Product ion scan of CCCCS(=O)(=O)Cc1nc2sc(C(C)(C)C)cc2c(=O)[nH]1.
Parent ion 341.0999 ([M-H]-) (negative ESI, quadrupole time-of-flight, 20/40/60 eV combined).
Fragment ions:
[341.1008:1.00] C15H21N2O3S2-, [263.1217:0.02], [261.1060:0.03], [233.0747:0.03], [221.0753:0.57] C11H13N2OS-, [220.0675:0.13] C11H12N2OS-, [206.0512:0.27] C10H10N2OS-, [205.0441:0.44] C10H9N2OS-,
[180.0489:0.22], [165.0248:0.10], [164.0171:0.06], [150.0018:0.02] C7H4NOS-
